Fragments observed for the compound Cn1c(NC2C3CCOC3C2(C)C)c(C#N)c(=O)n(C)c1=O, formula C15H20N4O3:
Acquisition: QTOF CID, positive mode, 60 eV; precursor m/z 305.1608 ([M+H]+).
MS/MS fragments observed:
strong (>30%): 67.0550 [C5H7+] 77.0386 [C6H5+] 79.0544 [C6H7+] 82.0297 83.0492 [C5H7O+] 91.0550 [C7H7+]
medium (5-30%): 105.0704 [C8H9+] 109.0460
CCS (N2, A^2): 168.1
